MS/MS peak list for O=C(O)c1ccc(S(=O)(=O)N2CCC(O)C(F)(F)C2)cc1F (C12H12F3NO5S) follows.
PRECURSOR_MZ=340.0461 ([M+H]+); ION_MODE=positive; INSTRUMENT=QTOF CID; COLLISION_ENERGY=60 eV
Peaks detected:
Large, 30-100%: 83.0296
Medium, 5-30%: 92.0313	100.0557	118.0448	121.0096
Small, 0-5%: 68.0496	71.0280	73.0536	77.0388	80.0499	98.0399	98.0433	111.0240	118.0484	118.0602	121.0075	121.0118	136.0562	139.0204	140.0249
